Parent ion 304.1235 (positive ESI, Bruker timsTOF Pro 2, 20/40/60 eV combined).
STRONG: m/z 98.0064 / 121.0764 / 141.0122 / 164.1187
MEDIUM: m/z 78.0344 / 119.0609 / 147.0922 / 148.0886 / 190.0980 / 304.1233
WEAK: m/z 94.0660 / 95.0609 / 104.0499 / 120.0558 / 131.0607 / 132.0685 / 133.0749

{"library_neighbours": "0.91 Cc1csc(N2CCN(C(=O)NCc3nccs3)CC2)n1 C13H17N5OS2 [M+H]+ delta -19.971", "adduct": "[M+H]+", "candidate_formulas": "C9H20F2N3O4P (+0.9 ppm), C14H23ClNO2P (+2.4 ppm), C14H17N5OS (+2.8 ppm), C19H14FN3 (-3.1 ppm), C8H19F2N5O3S (-4.8 ppm); 34 CHNOPSFCl formulas within 10 ppm", "formula": "C14H17N5OS", "smiles": "O=C(NCc1nccs1)N1CCN(c2ccccn2)CC1"}
